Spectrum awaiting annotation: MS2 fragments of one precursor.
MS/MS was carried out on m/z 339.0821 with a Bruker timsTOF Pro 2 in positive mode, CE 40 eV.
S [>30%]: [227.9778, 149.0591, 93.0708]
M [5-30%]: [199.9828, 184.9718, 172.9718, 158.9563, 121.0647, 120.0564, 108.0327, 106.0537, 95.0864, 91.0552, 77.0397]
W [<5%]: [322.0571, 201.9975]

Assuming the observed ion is [M+H]+, M is 339.0821 - 1.0073 = 338.0748 Da.
Elemental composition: C14H19BrN4O, +1.8 ppm, RDBE 7.
Assigned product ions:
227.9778 C7H7BrN3O+, loss of C7H13N
199.9828 C6H7BrN3+, loss of C8H13NO
184.9718 C6H6BrN2+, loss of C8H14N2O
149.0591 C7H7N3O+, loss of C7H13BrN
121.0647 C8H9O+, loss of C6H11BrN4
95.0864 C7H11+, loss of C7H9BrN4O
93.0708 C7H9+, loss of C7H11BrN4O
91.0552 C7H7+, loss of C7H13BrN4O
77.0397 C6H5+, loss of C8H15BrN4O
Fragment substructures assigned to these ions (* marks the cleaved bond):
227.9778 *C(=O)N1CCn2ncc(Br)c2C1
199.9828 *N1CCn2ncc(Br)c2C1
184.9718 *CCn1ncc(Br)c1C*
149.0591 *C(=O)N1CCn2ncc(*)c2C1
Identified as NC1CC2CC(C(=O)N3CCn4ncc(Br)c4C3)CC12 (molecular formula C14H19BrN4O).
Other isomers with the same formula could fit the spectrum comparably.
